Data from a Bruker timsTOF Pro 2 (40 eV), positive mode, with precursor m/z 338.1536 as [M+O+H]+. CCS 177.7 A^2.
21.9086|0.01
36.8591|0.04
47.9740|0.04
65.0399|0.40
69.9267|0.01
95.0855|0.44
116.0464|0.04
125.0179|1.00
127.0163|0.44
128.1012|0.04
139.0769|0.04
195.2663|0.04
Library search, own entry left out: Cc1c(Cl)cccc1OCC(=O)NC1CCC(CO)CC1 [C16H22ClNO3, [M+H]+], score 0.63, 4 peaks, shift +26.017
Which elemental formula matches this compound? C18H24ClNO2
Which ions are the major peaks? 139.0769 C8H11O2+, 125.0179 C7H6Cl+, 95.0855 C7H11+, 65.0399 C5H5+
Which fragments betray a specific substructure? 125.0179 = chlorobenzyl
Rings/DBs: 7
Q: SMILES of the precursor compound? O=C(O)CCCN(Cc1ccccc1Cl)CC1CC2CC2C1
